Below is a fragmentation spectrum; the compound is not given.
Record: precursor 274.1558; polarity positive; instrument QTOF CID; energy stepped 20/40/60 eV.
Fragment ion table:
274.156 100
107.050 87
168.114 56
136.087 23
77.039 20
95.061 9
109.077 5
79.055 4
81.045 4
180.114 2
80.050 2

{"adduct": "[M+H]+", "formula": "C15H19N3O2", "smiles": "c1(CN(C)c2cc(C)nc(COC)n2)ccc(O)cc1"}
